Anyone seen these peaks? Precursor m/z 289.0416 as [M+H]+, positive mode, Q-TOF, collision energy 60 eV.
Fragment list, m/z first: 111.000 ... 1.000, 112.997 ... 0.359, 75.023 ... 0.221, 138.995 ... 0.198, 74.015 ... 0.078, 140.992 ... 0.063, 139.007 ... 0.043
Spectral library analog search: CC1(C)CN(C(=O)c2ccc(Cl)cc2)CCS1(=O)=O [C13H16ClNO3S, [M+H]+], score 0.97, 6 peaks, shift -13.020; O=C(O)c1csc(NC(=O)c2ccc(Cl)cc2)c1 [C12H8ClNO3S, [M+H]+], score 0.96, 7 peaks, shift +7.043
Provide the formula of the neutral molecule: C11H13ClN2O3S
Note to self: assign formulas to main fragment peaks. 138.995 C7H4ClO+; 111.000 C6H4Cl+; 75.023 C6H3+; 74.015 C6H2+
Proposed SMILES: c1(Cl)ccc(C(=O)N2CCC(S(N)(=O)=O)C2)cc1
Known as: 1-(4-chlorobenzoyl)pyrrolidine-3-sulfonamide
